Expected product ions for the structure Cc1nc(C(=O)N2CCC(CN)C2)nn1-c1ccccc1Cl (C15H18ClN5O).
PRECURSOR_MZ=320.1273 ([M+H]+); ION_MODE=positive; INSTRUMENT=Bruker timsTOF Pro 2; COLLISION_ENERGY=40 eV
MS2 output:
Strong [30-100%]: 220.028 [C10H7ClN3O+], 222.044 [C10H9ClN3O+] | Medium [5-30%]: 84.081 [C5H10N+], 151.006, 152.027, 194.049 [C9H9ClN3+], 233.060 [C11H10ClN4+], 238.039
CCS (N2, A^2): 173.8
